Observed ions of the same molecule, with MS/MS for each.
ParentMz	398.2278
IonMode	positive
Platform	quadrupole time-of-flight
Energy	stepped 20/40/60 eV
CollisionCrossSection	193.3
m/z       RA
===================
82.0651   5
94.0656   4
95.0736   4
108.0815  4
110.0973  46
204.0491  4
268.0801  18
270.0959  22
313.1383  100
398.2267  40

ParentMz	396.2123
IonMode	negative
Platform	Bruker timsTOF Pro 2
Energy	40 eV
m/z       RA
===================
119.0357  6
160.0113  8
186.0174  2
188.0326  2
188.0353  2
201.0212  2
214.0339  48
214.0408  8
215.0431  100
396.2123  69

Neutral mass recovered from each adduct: 397.2205 from 398.2278 as [M+H]+; 397.2196 from 396.2123 as [M-H]-.
Question: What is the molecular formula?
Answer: C18H26F3N7
Question: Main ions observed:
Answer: from the [M+H]+ precursor, 313.1383 C13H16F3N6+, 270.0959 C11H11F3N5+, 268.0801 C11H9F3N5+, 110.0973 C7H12N+, 82.0651 C5H8N+
Question: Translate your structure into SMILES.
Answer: N(CC1(N2CCCCC2)CCN(C)CC1)c1cc(C(F)(F)F)nc2ncnn12
